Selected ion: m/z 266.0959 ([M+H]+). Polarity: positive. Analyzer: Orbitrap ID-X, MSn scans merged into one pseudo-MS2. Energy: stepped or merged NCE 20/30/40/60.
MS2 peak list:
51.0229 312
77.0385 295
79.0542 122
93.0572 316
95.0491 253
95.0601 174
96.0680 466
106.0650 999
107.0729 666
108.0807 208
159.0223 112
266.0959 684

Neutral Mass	265.0885
Precursor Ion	C12H16N3O2S+
Formula	C12H15N3O2S
Rdbe	7
Smiles	Cc1n[nH]c(C)c1S(=O)(=O)N(C)c1ccccc1
